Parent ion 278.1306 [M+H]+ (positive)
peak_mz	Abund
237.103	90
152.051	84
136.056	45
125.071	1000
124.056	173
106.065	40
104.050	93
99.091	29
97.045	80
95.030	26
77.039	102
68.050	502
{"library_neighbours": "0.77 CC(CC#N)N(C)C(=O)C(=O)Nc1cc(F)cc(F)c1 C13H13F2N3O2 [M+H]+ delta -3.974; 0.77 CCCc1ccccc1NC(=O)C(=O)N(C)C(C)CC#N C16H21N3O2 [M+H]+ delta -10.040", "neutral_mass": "277.1227", "candidate_formulas": "C7H16FN9S (-0.1 ppm), C16H20ClNO (-0.1 ppm), C15H20NO2P (+0.6 ppm), C6H18ClF2N7O (+1.4 ppm), C14H16FN3O2 (+2.4 ppm); 18 CHNOPSFCl formulas within 10 ppm", "formula": "C14H16FN3O2", "precursor_ion": "C14H17FN3O2+", "fragments": "237.103 C12H14FN2O2+; 152.051 C8H7FNO+; 125.071 C6H9N2O+; 124.056 C7H7FN+; 68.050 C4H6N+", "smiles": "Cc1cccc(NC(=O)C(=O)N(C)C(C)CC#N)c1F", "name": "N-(1-cyanopropan-2-yl)-N'-(2-fluoro-3-methylphenyl)-N-methylethanediamide", "instrument": "Bruker timsTOF Pro 2", "collision_energy": "20/40/60 eV combined", "ccs": "161.0"}
